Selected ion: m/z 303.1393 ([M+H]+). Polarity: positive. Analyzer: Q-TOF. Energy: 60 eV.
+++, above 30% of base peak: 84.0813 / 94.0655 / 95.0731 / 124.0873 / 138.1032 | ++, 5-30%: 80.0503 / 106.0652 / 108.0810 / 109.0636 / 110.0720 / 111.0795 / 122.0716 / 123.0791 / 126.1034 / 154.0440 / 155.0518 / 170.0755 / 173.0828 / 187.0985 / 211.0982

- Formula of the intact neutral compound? C14H18N6S
- Which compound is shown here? 5,6-dimethyl-3-({[4-methyl-5-(propan-2-yl)-4H-1,2,4-triazol-3-yl]methyl}sulfanyl)pyridazine-4-carbonitrile
- Structural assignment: Cc1nnc(SCc2nnc(C(C)C)n2C)c(C#N)c1C
